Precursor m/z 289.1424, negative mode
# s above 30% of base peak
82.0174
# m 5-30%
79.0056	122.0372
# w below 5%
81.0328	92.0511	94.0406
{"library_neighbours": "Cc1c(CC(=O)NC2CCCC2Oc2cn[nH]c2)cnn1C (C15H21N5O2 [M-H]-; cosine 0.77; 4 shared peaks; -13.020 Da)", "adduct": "[M-H]-", "neutral_mass": "290.1491", "candidate_formulas": "C13H18N6O2 (+1.9 ppm), C10H19FN6O3 (-2.0 ppm), C12H22F4O3 (-2.9 ppm); 22 CHNOPSFCl formulas within 10 ppm", "formula": "C13H18N6O2", "rdbe": "8", "smiles": "Cn1nncc1CC(=O)NC1CCCC1Oc1cn[nH]c1", "instrument": "Bruker timsTOF Pro 2", "collision_energy": "60 eV", "ccs": "166.7"}
